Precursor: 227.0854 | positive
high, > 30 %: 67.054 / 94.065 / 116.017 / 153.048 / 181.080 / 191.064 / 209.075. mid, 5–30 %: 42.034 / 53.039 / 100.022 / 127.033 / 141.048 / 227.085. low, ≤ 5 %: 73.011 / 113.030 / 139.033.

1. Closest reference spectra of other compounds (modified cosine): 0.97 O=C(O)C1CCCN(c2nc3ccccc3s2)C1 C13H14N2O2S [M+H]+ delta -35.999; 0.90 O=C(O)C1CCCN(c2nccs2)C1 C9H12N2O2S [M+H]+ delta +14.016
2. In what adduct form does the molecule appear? [M+H]+
3. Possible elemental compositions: C18H10 (-0.6 ppm), C10H14N2O2S (+2.3 ppm), C9H16ClFO3 (+4.1 ppm), C8H16FO4P (+4.9 ppm); 9 CHNOPSFCl formulas within 5 ppm
4. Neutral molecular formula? C10H14N2O2S
5. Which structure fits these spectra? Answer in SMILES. c1(N2CCCC(C(=O)O)C2)nc(C)cs1
6. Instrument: Orbitrap ID-X
7. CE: NCE 45
